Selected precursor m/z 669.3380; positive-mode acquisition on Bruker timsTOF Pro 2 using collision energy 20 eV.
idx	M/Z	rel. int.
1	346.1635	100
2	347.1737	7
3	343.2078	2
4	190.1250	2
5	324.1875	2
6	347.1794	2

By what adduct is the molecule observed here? [2M+Na]+. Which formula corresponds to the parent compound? C18H21N5O. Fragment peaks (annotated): 346.1635 C18H21N5NaO+. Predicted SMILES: CCc1nnc2n1CC(NC(=O)CCc1ccc(C#N)cc1)CC2.
